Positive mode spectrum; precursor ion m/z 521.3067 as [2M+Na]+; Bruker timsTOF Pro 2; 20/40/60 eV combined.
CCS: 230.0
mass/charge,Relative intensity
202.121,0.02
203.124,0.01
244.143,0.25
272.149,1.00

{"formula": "C12H19N5O", "smiles": "CC1(C)CC(C(=O)N2CCCC2c2nnn[nH]2)C1"}
